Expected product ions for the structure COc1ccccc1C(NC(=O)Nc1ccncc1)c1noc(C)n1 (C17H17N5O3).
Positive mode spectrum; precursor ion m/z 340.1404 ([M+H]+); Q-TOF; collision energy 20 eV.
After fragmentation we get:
Strong (> 30 %): 203.0820 121.0407. Medium (5–30 %): 95.0614 340.1417. Weak (≤ 5 %): 107.0498 220.1090.
